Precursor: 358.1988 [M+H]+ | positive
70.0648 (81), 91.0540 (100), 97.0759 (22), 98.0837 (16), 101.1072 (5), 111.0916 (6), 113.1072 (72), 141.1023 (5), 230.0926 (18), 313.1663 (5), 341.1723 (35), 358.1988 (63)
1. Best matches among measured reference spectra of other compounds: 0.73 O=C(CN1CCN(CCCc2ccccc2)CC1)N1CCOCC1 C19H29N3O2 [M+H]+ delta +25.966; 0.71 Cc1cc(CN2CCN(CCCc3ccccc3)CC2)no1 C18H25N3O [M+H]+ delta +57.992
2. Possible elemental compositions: C17H23N7O2 (+0.6 ppm), C11H29Cl2N9 (-2.2 ppm), C22H28FNS (-3.2 ppm), C16H27F4NO3 (-3.3 ppm); 21 CHNOPSFCl formulas within 5 ppm
3. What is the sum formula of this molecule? C17H23N7O2
4. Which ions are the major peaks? 341.1723 C17H21N6O2+, 113.1072 C6H13N2+, 97.0759 C5H9N2+, 91.0540 C7H7+, 70.0648 C4H8N+
5. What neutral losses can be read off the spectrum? H3N (ammonia) to 341.1723
6. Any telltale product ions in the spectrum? 91.0540 = benzyl/tropylium
7. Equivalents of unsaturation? 10
8. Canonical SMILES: CN1CCN(CC(=O)Nc2c(C(N)=O)nnn2Cc2ccccc2)CC1
9. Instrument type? Orbitrap ID-X
10. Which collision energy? stepped or merged NCE 20/30/60
